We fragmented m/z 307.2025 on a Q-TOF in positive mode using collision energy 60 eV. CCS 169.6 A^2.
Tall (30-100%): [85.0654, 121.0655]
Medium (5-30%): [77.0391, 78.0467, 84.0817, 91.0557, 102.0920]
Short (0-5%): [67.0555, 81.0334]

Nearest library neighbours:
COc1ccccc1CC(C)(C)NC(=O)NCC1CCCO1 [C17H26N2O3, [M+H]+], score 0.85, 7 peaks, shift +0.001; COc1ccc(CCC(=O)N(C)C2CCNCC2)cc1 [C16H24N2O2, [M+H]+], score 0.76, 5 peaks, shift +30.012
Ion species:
[M+H]+
Molecular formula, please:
C17H26N2O3
Note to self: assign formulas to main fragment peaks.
121.0655 C8H9O+; 102.0920 C5H12NO+; 91.0557 C7H7+; 85.0654 C5H9O+; 84.0817 C5H10N+; 78.0467 C6H6+; 77.0391 C6H5+; 67.0555 C5H7+
Elucidated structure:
COc1ccc(CCC(C)NC(=O)NCC2CCCO2)cc1
